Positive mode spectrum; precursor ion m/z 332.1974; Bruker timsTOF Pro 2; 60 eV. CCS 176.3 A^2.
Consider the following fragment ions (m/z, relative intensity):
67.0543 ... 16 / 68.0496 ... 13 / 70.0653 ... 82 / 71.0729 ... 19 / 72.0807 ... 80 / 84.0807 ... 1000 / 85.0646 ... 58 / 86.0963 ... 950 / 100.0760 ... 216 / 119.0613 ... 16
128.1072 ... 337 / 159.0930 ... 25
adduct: [M+H]+
neutral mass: 331.1896
precursor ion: C18H26N3O3+
formula: C18H25N3O3
rdbe: 8
groups: amide; lactam; tertiary amine; benzene ring
smiles: CC1CN(CC(=O)Nc2ccccc2N2CCCC2=O)CCCO1
